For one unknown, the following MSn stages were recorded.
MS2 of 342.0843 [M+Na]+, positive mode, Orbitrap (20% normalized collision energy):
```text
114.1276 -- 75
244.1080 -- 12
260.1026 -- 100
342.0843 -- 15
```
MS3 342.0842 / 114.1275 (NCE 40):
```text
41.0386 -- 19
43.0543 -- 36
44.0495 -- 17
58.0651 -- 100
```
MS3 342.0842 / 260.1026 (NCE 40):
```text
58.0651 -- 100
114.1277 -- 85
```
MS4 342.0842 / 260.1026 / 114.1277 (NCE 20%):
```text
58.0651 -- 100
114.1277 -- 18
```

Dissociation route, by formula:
C9H23NNaO7P2+, minus C2H7NaO7P2 gives C7H16N+
C9H23NNaO7P2+, minus H3O3P gives C9H20NNaO4P+, minus C2H4NaO4P gives C7H16N+
MolecularFormula: C9H23NO7P2
Structural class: Organic acids and derivatives > Organic phosphonic acids and derivatives > Bisphosphonates
Predicted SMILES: CCCCCN(C)CCC(O)(P(=O)(O)O)P(=O)(O)O
Compound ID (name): Ibandronic Acid
